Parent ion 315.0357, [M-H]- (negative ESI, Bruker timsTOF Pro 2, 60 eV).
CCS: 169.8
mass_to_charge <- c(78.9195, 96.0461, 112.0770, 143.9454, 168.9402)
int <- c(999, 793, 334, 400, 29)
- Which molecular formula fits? C12H17BrN2O3
- State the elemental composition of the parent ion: C12H16BrN2O3-
- For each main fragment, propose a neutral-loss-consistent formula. 143.9454 C4H3BrN-; 112.0770 C6H10NO-; 96.0461 C5H6NO-; 78.9195 Br-
- Can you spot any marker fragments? 78.9195 = bromide
- 2D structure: COC(=O)CCC(C)(C)NC(=O)c1cc(Br)c[nH]1
